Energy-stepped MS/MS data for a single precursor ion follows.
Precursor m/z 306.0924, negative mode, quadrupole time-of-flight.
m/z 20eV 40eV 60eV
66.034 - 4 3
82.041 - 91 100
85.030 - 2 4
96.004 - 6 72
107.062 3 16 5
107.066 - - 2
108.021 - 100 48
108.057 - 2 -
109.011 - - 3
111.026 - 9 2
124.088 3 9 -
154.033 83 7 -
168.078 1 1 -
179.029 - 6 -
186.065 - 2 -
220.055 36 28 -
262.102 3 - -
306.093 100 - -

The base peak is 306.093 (C14H16N3O3S-) when the collision energy is low and 82.041 (C3H4N3-) when it is high.
Adduct	[M-H]-
Fragments	220.055 C10H10N3OS-, 154.033 C7H8NOS-, 108.021 C4H2N3O-, 107.062 C6H7N2-, 96.004 C5H4S-, 82.041 C3H4N3-
Formula	C14H17N3O3S
Smiles	s1cccc1C(C)C(=O)Nc1ccn(C(C)(C)C(=O)O)n1
